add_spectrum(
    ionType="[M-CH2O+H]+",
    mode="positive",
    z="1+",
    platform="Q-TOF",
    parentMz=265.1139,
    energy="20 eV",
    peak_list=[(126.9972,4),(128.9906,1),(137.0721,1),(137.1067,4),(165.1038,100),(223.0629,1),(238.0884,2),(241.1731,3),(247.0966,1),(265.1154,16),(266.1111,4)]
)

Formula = C15H16F2N2O2
Fragments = 165.1038 C9H13N2O+, 137.1067 C8H13N2+
Smiles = Fc1ccc(C2CC(O)CN2Cc2cnoc2C)cc1F
